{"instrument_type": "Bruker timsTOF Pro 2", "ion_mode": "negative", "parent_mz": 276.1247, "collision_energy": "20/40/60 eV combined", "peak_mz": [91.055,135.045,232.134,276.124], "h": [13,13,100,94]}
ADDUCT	[M-H]-
FORMULA	C15H19NO4
NEUTRAL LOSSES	CO2 (carbon dioxide) to 232.134
SMILES	C1(C)(NC(=O)Cc2cccc(C(=O)O)c2)CCOCC1
